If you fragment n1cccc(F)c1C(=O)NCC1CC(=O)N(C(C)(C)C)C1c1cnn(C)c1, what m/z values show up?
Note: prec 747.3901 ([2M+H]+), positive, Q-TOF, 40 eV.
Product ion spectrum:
153.0459 [0.22] 166.0994 [0.03] 178.0982 [0.59] 222.1607 [0.06] 234.1610 [1.00] 318.1359 [0.08] 374.1984 [0.60]
